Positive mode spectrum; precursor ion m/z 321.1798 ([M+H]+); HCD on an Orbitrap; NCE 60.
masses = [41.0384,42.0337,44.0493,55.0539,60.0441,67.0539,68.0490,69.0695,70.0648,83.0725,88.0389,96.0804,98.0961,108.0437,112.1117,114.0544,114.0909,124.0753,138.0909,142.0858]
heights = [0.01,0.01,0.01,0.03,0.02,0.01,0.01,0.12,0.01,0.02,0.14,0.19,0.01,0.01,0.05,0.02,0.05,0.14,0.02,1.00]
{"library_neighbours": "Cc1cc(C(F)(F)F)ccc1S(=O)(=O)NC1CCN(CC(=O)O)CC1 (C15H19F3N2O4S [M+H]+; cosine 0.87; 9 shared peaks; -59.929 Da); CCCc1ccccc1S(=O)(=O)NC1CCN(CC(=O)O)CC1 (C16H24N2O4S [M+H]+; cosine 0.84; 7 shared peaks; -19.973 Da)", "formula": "C17H24N2O4", "precursor_ion": "C17H25N2O4+", "smiles": "CCOc1ccc(NC(=O)CC(C(=O)O)N2CCCCC2)cc1"}
